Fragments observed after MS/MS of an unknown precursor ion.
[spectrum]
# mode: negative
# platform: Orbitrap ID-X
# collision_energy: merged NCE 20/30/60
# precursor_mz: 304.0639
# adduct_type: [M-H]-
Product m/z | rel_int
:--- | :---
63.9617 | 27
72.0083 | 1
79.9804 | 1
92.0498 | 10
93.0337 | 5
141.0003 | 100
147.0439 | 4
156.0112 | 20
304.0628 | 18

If [M-H]- is correct, the neutral compound is 304.0639 + 1.0073 = 305.0712 Da.
Entry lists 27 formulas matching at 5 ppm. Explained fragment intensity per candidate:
C9H16N5O3PS +0.1 ppm, 100%
C10H16ClN5O2S -0.5 ppm, 100%
C8H12FN7O3S +1.8 ppm, 100%
C15H15NO4S -3.3 ppm, 100%
C13H14F3NO2S +4.7 ppm, 100%
Rather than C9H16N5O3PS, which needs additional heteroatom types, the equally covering C15H15NO4S is selected (-3.3 ppm, RDBE 9).
My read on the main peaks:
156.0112 C6H6NO2S-, loss of C9H8O2
147.0439 C9H7O2-, loss of C6H7NO2S
141.0003 C6H5O2S-, loss of C9H9NO2
63.9617 O2S-, loss of C15H14NO2
Assign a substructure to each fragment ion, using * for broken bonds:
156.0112 *NS(=O)(=O)c1ccccc1
147.0439 *C(Cc1ccccc1)C(=O)O
141.0003 *S(=O)(=O)c1ccccc1
Answer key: (S)-3-phenyl-2-(phenylsulfonamido)propanoic acid (C15H15NO4S); SMILES O=C(O)C(Cc1ccccc1)NS(=O)(=O)c1ccccc1
